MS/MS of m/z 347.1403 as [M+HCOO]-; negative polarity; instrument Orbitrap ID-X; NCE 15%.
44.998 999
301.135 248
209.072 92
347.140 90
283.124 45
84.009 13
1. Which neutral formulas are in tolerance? C20H18N2O (+0.6 ppm), C14H23ClF4 (-1.1 ppm), C17H19FN2O2 (-3.2 ppm), C11H24ClFN2O4 (+4.1 ppm), C10H24FN2O5P (+4.7 ppm); 16 CHNOPSFCl formulas within 5 ppm
2. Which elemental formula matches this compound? C17H19FN2O2
3. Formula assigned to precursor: C18H20FN2O4-
4. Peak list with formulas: 301.135 C17H18FN2O2-, 283.124 C17H16FN2O-
5. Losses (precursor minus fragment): CH2O2 (formic acid from the adduct) to 301.135
6. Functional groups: alcohol, urea, benzene ring, aryl fluoride
7. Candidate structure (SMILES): O=C(NCc1ccc(F)cc1)NCC(O)Cc1ccccc1
